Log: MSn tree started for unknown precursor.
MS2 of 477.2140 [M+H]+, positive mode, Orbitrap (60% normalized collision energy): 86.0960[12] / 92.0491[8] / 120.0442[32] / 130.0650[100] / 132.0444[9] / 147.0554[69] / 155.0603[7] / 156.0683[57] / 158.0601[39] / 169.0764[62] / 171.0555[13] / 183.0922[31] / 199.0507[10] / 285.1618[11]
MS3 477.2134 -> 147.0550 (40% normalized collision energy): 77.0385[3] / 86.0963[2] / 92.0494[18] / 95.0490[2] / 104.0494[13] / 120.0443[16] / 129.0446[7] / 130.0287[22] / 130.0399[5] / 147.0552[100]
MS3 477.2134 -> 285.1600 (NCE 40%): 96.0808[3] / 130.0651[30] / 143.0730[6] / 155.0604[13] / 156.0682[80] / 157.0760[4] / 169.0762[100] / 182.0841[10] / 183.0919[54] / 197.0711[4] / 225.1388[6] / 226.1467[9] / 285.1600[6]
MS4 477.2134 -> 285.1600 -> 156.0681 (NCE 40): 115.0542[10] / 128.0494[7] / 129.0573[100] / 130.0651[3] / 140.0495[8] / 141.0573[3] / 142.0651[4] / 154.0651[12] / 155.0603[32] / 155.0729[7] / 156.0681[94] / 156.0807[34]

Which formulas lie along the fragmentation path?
C26H29N4O5+ -(C18H22N2O4)-> C8H7N2O+
C26H29N4O5+ -(C9H8N2O3)-> C17H21N2O2+ -(C7H13O2)-> C10H8N2+
FORMULA	C26H28N4O5
CLASS	Organic acids and derivatives > Carboxylic acids and derivatives > Amino acids, peptides, and analogues
SMILES	COC(=O)C(CC1(O)c2ccccc2N2C(=O)C(CC(C)C)NC21)n1cnc2ccccc2c1=O
